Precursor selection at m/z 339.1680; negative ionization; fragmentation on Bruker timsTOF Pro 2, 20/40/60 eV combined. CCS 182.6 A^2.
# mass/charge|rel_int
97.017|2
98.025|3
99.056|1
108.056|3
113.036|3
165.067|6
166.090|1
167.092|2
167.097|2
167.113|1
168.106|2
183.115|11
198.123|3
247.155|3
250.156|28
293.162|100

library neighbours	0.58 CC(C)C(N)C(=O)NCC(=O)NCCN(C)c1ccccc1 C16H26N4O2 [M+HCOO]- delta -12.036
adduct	[M+HCOO]-
neutral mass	294.1692
formula	C14H22N4O3
fragments	293.162 C14H21N4O3-, 250.156 C13H20N3O2-, 183.115 C9H15N2O2-, 165.067 C8H9N2O2-
rdbe	6
smiles	CC(C)CN1CC(C(=O)NCC(C)c2ncon2)CC1=O
